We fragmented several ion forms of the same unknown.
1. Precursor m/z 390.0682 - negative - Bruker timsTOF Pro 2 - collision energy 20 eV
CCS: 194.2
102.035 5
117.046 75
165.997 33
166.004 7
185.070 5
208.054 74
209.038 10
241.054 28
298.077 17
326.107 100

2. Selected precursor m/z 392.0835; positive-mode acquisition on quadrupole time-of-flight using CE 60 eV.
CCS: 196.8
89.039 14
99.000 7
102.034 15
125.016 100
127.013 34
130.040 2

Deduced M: 391.0755 from 390.0682 as [M-H]-, 391.0762 from 392.0835 as [M+H]+.
Molecular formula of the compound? C18H18ClN3O3S
What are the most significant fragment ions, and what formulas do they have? from the [M+H]+ precursor, 125.016 C7H6Cl+, 102.034 C7H4N+, 89.039 C7H5+
State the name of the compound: N-[(4-chlorophenyl)methyl]-2-(N-ethyl-3-cyanobenzenesulfonamido)acetamide
Inferred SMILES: CCN(CC(=O)NCc1ccc(Cl)cc1)S(=O)(=O)c1cccc(C#N)c1
